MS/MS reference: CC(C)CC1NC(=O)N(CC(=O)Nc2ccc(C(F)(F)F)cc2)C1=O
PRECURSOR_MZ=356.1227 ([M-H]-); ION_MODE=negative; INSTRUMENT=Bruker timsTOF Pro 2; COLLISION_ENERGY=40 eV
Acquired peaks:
112.0276 (102), 155.0827 (190), 160.0380 (999), 169.0987 (337), 215.0440 (238), 217.0596 (730), 243.0381 (76), 299.0518 (55)
Ion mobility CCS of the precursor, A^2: 182.4
